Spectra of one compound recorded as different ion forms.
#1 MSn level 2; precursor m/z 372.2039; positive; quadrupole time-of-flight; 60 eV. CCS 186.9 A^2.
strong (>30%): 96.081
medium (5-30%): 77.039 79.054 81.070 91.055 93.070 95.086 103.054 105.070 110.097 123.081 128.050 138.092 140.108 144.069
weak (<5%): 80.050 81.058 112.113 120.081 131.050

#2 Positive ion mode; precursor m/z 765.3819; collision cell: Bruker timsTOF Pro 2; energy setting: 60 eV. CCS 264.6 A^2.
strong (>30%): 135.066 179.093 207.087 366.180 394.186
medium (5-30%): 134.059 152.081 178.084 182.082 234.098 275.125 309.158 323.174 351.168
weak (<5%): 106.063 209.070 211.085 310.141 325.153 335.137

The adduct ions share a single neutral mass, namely 371.1966 from 372.2039 as [M+H]+, 371.1963 from 765.3819 as [2M+Na]+.
Question: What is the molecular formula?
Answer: C19H25N5O3
Question: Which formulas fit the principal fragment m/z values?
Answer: from the [M+H]+ precursor, 140.108 C8H14NO+, 138.092 C8H12NO+, 103.054 C8H7+, 96.081 C6H10N+, 95.086 C7H11+
Question: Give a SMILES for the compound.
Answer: Cc1nnnn1C(Cc1ccccc1)C(=O)N1CCCC(CCC(=O)O)C1
